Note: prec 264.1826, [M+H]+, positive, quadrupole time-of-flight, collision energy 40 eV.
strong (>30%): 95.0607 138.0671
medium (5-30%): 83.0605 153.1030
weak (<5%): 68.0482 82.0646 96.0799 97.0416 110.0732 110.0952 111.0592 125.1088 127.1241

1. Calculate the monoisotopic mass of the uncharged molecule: 263.1746
2. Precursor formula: C13H22N5O+
3. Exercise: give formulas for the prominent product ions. 138.0671 C6H8N3O+, 95.0607 C5H7N2+, 83.0605 C4H7N2+
4. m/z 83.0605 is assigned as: C4H7N2+
5. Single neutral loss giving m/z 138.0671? C7H14N2
6. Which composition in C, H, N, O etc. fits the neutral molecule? C13H21N5O
7. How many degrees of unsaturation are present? 6
8. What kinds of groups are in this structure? tertiary amine; urea; pyrrolidine; imidazole
9. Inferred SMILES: CN1CC2CCN(C(=O)NCc3cncn3C)C2C1
